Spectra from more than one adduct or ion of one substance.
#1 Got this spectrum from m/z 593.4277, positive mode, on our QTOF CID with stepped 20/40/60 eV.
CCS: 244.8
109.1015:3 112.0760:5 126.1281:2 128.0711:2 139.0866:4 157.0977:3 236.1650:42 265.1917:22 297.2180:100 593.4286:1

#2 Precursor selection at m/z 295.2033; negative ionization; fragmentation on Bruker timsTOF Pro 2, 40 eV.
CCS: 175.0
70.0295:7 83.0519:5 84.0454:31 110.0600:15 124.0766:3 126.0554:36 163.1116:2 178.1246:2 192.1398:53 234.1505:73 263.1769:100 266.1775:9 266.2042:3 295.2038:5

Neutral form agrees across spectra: 296.2102 from 593.4277 as [2M+H]+; 296.2106 from 295.2033 as [M-H]-.
FORMULA	C16H28N2O3
FRAGMENTS	from the [2M+H]+ precursor, 297.2180 C16H29N2O3+; 265.1917 C15H25N2O2+; 236.1650 C14H22NO2+; 139.0866 C7H11N2O+; 112.0760 C6H10NO+
SMILES	COCCC1(CNC(=O)C2(C)CCC(=O)NC2)CCCC1
